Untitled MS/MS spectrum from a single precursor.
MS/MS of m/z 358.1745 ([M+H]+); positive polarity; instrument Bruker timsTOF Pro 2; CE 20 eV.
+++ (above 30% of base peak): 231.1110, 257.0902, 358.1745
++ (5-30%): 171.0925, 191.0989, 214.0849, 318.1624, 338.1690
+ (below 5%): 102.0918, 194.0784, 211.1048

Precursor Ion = C17H23F3N3O2+
Neutral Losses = FH (hydrogen fluoride) to 338.1690
Formula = C17H22F3N3O2
Rdbe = 7
Groups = aniline nitrogen, urea, benzene ring, pyrrolidine, trifluoromethyl
Smiles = O=C(NC1CCOCC1)NC1CCN(c2ccccc2C(F)(F)F)C1
